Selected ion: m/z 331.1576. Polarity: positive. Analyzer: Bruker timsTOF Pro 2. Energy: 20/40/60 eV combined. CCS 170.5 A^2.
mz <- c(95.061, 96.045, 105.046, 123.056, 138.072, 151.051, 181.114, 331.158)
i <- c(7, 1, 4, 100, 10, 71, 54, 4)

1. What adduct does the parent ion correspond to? [M+H]+
2. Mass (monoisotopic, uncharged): 330.1492
3. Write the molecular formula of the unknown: C17H19FN4O2
4. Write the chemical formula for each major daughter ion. 181.114 C10H14FN2+, 151.051 C7H7N2O2+, 138.072 C8H9FN+
5. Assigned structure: Cc1ccc(=O)n(CC(=O)N2CCN(c3ccccc3F)CC2)n1
